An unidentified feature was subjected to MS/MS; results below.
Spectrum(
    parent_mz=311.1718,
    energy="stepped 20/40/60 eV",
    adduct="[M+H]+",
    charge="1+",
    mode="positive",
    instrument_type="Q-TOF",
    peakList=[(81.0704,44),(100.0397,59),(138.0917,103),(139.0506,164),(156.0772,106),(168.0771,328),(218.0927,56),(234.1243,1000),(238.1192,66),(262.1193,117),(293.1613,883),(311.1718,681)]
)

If [M+H]+ is correct, the neutral compound is 311.1718 - 1.0073 = 310.1645 Da.
The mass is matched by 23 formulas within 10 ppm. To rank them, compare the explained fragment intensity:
C14H22N4O4 +1.3 ppm, 94%
C9H23ClN8O2 +4.1 ppm, 70%
C12H24F2N4OS +2.0 ppm, 41%
C14H22F4N2O -7.4 ppm, 41%
C11H23FN4O5 -2.3 ppm, 34%
Since C14H22N4O4 explains more fragment intensity than any rival, it was chosen (+1.3 ppm, RDBE 6).
Consistent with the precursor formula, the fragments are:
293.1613 C14H21N4O3+, loss of water (H2O)
262.1193 C13H16N3O3+, loss of CH7NO
234.1243 C12H16N3O2+, loss of C2H7NO2
168.0771 C7H10N3O2+, loss of C7H13NO2
156.0772 C6H10N3O2+, loss of C8H13NO2
139.0506 C6H7N2O2+, loss of C8H16N2O2
138.0917 C8H12NO+, loss of C6H11N3O3
Formula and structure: C14H22N4O4; CNC(=O)CC1(O)CCCN(c2nc(OC)cc(OC)n2)C1
